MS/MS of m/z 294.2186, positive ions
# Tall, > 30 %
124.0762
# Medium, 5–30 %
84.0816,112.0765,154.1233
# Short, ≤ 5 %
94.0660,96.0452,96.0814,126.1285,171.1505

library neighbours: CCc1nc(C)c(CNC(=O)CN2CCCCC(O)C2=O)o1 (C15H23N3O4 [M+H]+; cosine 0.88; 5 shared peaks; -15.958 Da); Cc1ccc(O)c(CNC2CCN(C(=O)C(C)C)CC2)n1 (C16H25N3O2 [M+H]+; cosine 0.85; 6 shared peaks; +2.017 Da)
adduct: [M+H]+
neutral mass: 293.2103
candidate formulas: C16H27N3O2 (+3.4 ppm), C11H28ClN7 (+6.3 ppm), C13H31N3O2S (-8.1 ppm); 9 CHNOPSFCl formulas within 10 ppm
formula: C16H27N3O2
fragments: 154.1233 C9H16NO+, 126.1285 C8H16N+, 124.0762 C7H10NO+, 112.0765 C6H10NO+, 84.0816 C5H10N+
diagnostic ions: 84.0816 = tetrahydropyridinium (piperidine type)
smiles: n1c(CC)oc(CNC(=O)C2CCN(C(C)C)CC2)c1C
instrument: Bruker timsTOF Pro 2
collision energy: 40 eV
